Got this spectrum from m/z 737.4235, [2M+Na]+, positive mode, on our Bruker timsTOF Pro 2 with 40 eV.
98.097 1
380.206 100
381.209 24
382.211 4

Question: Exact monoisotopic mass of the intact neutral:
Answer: 357.2165
Question: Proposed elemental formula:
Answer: C19H27N5O2
Question: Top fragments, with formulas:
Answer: 380.206 C19H27N5NaO2+
Question: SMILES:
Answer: Cn1cc(-c2nc(C3CCCCCN3C(=O)C3CCCCC3)no2)cn1
